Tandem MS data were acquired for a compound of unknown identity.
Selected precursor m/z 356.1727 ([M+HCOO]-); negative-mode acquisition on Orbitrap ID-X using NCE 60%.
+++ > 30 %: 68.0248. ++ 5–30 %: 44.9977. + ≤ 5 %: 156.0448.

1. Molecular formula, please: C17H21N5O
2. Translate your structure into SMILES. CC(C)C(Cn1ccnn1)NC(=O)Cn1ccc2ccccc21
